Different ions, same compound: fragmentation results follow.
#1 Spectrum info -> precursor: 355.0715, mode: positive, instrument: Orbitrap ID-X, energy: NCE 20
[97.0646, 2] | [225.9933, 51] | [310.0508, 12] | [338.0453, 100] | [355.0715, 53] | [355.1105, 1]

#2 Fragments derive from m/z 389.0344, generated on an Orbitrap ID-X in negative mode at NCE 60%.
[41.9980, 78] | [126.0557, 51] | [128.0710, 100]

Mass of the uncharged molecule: 354.0642 from 355.0715 as [M+H]+; 354.0650 from 389.0344 as [M+Cl]-.
{"formula": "C15H16Cl2N4O2", "fragments": "from the [M+H]+ precursor, 338.0453 C15H14Cl2N3O2+, 310.0508 C14H14Cl2N3O+, 225.9933 C9H6Cl2N3+", "smiles": "n1cc(NCC2(C(N)=O)CCOCC2)nc2cc(Cl)c(Cl)cc12", "name": "4-{[(6,7-dichloroquinoxalin-2-yl)amino]methyl}oxane-4-carboxamide"}
